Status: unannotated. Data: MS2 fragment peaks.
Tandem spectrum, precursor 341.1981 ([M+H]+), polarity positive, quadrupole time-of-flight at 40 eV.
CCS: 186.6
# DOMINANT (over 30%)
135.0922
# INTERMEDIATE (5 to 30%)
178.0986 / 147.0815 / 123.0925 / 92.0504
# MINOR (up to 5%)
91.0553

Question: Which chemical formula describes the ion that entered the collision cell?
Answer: C19H25N4O2+
Question: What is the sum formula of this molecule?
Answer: C19H24N4O2
Question: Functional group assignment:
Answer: methoxy, aniline nitrogen, urea, benzene ring, pyridine
Question: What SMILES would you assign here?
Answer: COc1cccc2c1CCC2NC(=O)NCc1cccnc1N(C)C
